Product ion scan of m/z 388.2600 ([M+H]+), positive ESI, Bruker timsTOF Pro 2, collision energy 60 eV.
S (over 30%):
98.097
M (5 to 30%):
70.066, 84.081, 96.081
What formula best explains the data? C22H33N3O3. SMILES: CC=Cc1ccc(OCC(=O)N2CCN(C3CCCN(C)C3)CC2)c(OC)c1.
